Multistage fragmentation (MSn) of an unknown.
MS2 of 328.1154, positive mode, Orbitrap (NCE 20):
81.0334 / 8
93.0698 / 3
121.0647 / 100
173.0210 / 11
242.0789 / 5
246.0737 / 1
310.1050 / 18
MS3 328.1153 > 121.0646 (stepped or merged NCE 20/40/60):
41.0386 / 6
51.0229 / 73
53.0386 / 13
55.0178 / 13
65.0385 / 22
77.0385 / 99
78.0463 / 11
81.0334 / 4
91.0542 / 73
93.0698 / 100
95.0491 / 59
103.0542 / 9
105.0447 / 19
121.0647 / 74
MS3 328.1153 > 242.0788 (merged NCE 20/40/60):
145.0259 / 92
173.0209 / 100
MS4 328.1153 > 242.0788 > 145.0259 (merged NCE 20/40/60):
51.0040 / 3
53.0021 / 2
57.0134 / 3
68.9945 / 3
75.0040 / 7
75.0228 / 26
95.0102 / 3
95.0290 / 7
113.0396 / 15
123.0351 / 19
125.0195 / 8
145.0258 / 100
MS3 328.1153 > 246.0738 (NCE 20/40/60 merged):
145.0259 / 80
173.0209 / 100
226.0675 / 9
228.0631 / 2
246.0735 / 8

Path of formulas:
C16H17F3NO3+ -(C8H8F3NO2)-> C8H9O+
C16H17F3NO3+ -(C4H6O2)-> C12H11F3NO+ -(C5H7NO)-> C7H4F3+
C16H17F3NO3+ -(C5H6O)-> C11H11F3NO2+
Q: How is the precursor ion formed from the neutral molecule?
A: [M+H]+
Q: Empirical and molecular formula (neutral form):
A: C16H16F3NO3
Q: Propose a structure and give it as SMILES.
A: CC(O)(CNC(=O)c1ccccc1C(F)(F)F)Cc1ccco1
